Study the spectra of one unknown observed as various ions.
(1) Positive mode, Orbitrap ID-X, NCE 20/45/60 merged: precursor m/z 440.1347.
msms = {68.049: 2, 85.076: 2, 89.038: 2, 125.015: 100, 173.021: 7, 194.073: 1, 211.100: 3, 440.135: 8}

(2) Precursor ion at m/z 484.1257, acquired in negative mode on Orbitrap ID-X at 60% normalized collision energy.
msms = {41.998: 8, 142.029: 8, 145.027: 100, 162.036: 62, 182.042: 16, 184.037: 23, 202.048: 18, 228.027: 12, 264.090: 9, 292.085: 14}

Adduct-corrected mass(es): 439.1274 from 440.1347 as [M+H]+, 439.1275 from 484.1257 as [M+HCOO]-.
Formula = C21H21ClF3N3O2
Fragments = from the [M+HCOO]- precursor, 292.085 C14H15ClN3O2-; 184.037 C9H5F3N-; 182.042 C9H6F2NO-; 162.036 C9H5FNO-; 145.027 C7H4F3-
Smiles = O=C(CNC(=O)c1cccc(C(F)(F)F)c1)NC1CCN(Cc2ccc(Cl)cc2)C1
Name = CCR2 antagonist 4
